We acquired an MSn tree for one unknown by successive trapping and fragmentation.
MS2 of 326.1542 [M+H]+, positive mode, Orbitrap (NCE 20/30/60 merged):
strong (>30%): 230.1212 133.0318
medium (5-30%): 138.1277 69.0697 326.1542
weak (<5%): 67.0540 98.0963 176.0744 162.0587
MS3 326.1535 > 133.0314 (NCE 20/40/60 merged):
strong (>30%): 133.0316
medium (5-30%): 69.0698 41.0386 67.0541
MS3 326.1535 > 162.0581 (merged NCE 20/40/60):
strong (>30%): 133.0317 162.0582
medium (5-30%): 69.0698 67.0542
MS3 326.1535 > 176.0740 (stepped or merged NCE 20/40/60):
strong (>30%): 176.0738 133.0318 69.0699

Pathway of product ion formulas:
C15H24N3O3S+ -(C10H15N3O)-> C5H9O2S+
C15H24N3O3S+ -(C9H12N2O)-> C6H12NO2S+
C15H24N3O3S+ -(C8H10N2O)-> C7H14NO2S+
Question: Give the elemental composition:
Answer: C15H23N3O3S
Question: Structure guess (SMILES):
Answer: O=S1(=O)CCC(CN2CCC(COc3ncccn3)CC2)C1
